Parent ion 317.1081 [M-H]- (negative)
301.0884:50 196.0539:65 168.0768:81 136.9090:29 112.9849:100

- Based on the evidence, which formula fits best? C15H18N4O2S
- The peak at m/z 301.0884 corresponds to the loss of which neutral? H2N
- Ring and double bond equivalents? 9
- Canonical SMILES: CC(C)(C)c1nnc(SCC(=O)c2ccccc2)n(N)c1=O
- Instrument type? Orbitrap ID-X
- Collision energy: NCE 30%
